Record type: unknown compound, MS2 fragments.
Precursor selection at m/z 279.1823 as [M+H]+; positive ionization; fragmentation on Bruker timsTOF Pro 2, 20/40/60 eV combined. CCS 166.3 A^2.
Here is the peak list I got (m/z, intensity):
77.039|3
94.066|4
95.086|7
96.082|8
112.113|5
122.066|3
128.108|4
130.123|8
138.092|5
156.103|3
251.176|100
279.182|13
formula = C14H22N4O2
smiles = CC1CCCN(C(=O)C2CCc3[nH]nnc3C2)C1CO
